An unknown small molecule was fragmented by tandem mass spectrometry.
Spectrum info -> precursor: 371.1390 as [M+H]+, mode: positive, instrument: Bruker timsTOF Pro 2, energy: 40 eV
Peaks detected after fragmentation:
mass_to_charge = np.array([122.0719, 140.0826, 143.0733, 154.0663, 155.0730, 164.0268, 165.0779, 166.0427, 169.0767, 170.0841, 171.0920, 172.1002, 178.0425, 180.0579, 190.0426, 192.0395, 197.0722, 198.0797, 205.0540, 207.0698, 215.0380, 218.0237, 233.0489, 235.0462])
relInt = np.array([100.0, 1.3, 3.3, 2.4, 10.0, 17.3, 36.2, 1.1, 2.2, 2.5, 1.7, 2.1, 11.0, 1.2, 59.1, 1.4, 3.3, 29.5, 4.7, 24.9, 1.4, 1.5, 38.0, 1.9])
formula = C18H19ClN6O
smiles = O=C(NCc1nc(C2CC2)n[nH]1)N1CCn2c(cc3c(Cl)cccc32)C1
